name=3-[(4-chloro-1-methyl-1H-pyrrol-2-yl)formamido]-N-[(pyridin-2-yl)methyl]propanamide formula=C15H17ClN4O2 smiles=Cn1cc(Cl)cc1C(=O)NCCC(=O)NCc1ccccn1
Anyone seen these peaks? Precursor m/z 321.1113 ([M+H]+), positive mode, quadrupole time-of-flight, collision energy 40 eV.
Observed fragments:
142.006; 100 "C6H5ClNO+"
92.050; 17 "C6H6N+"
109.076; 15 "C6H9N2+"
114.011; 6 "C5H5ClN+"
145.076; 3 "C9H9N2+"
128.026; 2
87.000; 2
